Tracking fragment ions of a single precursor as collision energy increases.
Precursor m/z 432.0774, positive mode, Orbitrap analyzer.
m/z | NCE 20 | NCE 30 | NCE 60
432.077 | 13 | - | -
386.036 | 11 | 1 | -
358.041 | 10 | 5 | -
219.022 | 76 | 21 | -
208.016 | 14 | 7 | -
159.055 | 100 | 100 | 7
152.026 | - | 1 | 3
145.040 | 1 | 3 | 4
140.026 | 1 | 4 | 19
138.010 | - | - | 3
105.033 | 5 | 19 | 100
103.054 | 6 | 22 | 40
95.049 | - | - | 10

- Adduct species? [M+H]+
- Peak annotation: 386.036 C18H13ClN3O3S+, 358.041 C17H13ClN3O2S+, 219.022 C10H7N2O2S+, 208.016 C10H7ClNO2+, 140.026 C7H7ClN+
- Neutral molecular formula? C20H18ClN3O4S
- Any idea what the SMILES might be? CCOC(=O)CN(C(=O)CSc1nnc(-c2ccccc2)o1)c1ccc(Cl)cc1
